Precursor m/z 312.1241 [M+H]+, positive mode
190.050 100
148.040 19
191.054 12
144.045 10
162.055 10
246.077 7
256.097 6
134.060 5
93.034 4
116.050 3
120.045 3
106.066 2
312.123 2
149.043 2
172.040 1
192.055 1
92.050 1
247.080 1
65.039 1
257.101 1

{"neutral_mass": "311.1158", "candidate_formulas": "C15H18FNO5 (-0.2 ppm), C18H17NO4 (+3.4 ppm), C8H15F2N7O4 (+4.7 ppm), C12H18N5O3P (+6.7 ppm), C11H19F6NS (+8.3 ppm); 40 CHNOPSFCl formulas within 10 ppm", "formula": "C18H17NO4", "fragments": "190.050 C10H8NO3+, 148.040 C8H6NO2+, 144.045 C9H6NO+", "smiles": "CCC(=O)Oc1cccc(N2C(=O)C3C4C=CC(C4)C3C2=O)c1", "instrument": "Bruker timsTOF Pro 2", "collision_energy": "stepped 20/40/60 eV", "ccs": "169.8"}
